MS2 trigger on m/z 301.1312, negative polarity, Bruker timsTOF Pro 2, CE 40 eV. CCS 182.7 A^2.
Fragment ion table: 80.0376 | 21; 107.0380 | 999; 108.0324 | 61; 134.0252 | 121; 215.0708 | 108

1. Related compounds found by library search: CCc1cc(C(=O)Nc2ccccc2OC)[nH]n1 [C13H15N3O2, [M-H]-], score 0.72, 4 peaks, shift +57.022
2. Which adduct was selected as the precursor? [M-H]-
3. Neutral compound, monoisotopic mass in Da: 302.1379
4. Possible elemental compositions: C9H24Cl2N6O (-1.3 ppm), C14H26Cl2F2 (+1.7 ppm), C15H18N4O3 (+1.9 ppm), C13H20F2N4S (+2.7 ppm), C11H24ClFN2O4 (-7.9 ppm); 32 CHNOPSFCl formulas within 10 ppm
5. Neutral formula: C15H18N4O3
6. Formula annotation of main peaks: 134.0252 C7H4NO2-, 108.0324 C5H4N2O-
7. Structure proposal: n1c(C(=O)Nc2ccc(OCC(=O)N(C)C)cc2)c[nH]c1C
